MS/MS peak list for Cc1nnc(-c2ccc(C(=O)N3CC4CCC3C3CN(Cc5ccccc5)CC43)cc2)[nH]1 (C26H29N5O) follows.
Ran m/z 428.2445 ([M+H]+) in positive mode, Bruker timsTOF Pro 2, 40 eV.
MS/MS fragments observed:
STRONG [>30%]: 428.2455 [C26H30N5O+] / 186.0666 [C10H8N3O+] / 91.0543 [C7H7+]
MEDIUM [5-30%]: 336.1821 [C19H22N5O+]
WEAK [<5%]: 276.1135 [C17H14N3O+] / 179.1192 [C10H15N2O+] / 134.0966 [C9H12N+]
Collision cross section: 221.6
